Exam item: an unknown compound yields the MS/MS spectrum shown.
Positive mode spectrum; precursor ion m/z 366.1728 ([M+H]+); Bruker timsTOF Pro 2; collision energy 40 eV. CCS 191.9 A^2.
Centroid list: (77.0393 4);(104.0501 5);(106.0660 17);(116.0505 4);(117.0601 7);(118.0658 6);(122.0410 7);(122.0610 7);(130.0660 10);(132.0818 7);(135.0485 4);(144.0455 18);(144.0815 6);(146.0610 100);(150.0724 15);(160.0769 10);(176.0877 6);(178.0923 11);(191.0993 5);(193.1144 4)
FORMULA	C20H20FN5O
SMILES	CC1CN(c2cccc(F)c2)CCN1C(=O)c1cn(-c2ccccc2)nn1
